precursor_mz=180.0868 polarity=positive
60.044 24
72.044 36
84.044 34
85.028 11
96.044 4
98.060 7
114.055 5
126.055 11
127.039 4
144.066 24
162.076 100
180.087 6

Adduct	[M+H]+
Candidate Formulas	C6H13NO5 (+0.8 ppm), C7H17NS2 (-4.0 ppm)
Formula	C6H13NO5
Np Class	Carbohydrates > Aminosugars and aminoglycosides
Groups	aldehyde; alcohol; primary amine
Smiles	NC(C=O)C(O)C(O)C(O)CO
Name	(2R,3R,4S,5R)-2-amino-3,4,5,6-tetrahydroxyhexanal
Instrument	Orbitrap ID-X
Collision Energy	15% (normalized)
